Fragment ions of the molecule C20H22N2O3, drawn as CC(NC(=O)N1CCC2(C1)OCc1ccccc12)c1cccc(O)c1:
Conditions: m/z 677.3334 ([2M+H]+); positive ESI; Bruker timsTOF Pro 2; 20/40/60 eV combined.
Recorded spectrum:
121.0654 6% <C8H9O+> | 129.0701 2% <C10H9+> | 131.0860 4% <C10H11+> | 158.0971 16% <C11H12N+> | 159.0810 4% <C11H11O+> | 174.0560 2% <C10H8NO2+> | 176.1078 39% <C11H14NO+> | 202.0870 17% <C12H12NO2+> | 219.1137 17% <C12H15N2O2+> | 339.1710 100% <C20H23N2O3+>
Collision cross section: 261.5
